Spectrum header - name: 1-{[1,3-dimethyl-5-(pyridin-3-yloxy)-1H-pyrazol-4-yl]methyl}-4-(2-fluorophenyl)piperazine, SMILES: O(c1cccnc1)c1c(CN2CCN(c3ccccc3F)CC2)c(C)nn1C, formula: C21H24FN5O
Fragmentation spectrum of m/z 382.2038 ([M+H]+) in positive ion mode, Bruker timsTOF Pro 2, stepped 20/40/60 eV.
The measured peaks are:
78.034 35 C5H4N+
120.045 21
130.066 80
131.073 111
158.062 28
159.067 32
161.071 27 C9H9N2O+
175.088 60 C10H11N2O+
202.098 999 C11H12N3O+
CCS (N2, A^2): 189.0
